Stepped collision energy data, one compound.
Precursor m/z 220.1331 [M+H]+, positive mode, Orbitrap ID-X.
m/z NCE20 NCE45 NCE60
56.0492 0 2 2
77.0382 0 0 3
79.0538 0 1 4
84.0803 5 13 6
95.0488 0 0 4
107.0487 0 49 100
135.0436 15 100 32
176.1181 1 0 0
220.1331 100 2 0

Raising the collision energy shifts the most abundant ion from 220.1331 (C13H18NO2+) to 107.0487 (C7H7O+).
FRAGMENTS: 135.0436 C8H7O2+; 107.0487 C7H7O+; 84.0803 C5H10N+
FORMULA: C13H17NO2
SMILES: O=C(O)c1ccc(CN2CCCCC2)cc1
NAME: 4-(piperidin-1-ylmethyl)benzoic acid
